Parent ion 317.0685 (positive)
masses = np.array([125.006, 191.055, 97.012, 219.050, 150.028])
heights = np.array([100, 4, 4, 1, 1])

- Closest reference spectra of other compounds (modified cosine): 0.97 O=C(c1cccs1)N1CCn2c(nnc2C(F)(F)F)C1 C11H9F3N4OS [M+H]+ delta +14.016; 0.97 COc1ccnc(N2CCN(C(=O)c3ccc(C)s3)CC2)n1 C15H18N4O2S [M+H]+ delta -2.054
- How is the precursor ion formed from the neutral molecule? [M+H]+
- Monoisotopic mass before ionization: 316.0606
- Which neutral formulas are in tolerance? C12H11F3N4OS (+2.1 ppm), C9H18ClFN4OS2 (+5.6 ppm), C13H13FO8 (+5.6 ppm), C9H16O12 (-9.3 ppm); 76 CHNOPSFCl formulas within 10 ppm
- Predicted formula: C12H11F3N4OS
- Write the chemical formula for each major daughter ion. 191.055 C6H6F3N4+
- Can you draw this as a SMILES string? Cc1ccc(C(=O)N2CCn3c(nnc3C(F)(F)F)C2)s1
- Which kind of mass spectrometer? Bruker timsTOF Pro 2
- CE: 40 eV
- Collision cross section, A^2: 165.3
